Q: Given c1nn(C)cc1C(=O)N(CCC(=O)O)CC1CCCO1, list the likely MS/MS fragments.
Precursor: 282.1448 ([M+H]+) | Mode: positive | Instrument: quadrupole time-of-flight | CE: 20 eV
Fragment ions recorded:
109.0400:100 282.1452:72 114.0917:42 156.1022:7 222.1244:4 264.1360:3
CCS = 162.8
